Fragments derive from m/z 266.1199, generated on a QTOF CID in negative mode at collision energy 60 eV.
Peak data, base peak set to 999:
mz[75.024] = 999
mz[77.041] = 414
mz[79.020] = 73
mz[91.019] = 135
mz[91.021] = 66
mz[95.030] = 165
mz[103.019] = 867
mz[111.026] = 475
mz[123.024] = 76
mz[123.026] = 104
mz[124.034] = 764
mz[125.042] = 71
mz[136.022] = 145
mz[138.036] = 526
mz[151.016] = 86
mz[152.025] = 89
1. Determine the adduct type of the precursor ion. [M-H]-
2. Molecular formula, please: C14H18FNO3
3. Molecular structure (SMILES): O=C(Cc1ccc(O)c(F)c1)NCC1CCCOC1
4. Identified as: 2-(3-fluoro-4-hydroxyphenyl)-N-[(oxan-3-yl)methyl]acetamide
